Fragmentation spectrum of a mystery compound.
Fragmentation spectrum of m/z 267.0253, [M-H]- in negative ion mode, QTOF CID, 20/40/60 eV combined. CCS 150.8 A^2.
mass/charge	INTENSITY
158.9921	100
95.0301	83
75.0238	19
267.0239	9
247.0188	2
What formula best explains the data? C11H9FN2O3S
Write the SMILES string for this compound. c1ccc(S(=O)(=O)Nc2cccnc2O)c(F)c1
